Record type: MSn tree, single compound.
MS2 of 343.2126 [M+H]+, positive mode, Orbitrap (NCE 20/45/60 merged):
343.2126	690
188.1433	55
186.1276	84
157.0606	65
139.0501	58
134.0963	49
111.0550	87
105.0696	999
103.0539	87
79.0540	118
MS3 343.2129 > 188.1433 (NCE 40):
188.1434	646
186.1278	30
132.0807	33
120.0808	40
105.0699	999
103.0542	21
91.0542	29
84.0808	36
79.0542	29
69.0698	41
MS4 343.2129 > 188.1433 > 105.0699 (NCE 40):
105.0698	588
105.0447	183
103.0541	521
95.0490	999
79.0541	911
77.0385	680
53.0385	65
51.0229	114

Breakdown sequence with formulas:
C19H27N4O2+ -(C6H9N3O2)-> C13H18N+ -(C5H9N)-> C8H9+
1. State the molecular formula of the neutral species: C19H26N4O2
2. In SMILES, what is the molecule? C1(=O)CCC(C(=O)NCC2CCN(CCc3ccccc3)C2)=NN1C
